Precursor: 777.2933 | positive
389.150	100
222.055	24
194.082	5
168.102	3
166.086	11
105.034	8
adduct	[2M+H]+
formula	C23H20N2O4
groups	amide, methoxy, benzene ring
smiles	COc1ccc(N(C)C(=O)c2ccc3noc(-c4ccccc4)c3c2)cc1OC
instrument	Bruker timsTOF Pro 2
collision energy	stepped 20/40/60 eV
ccs	262.4
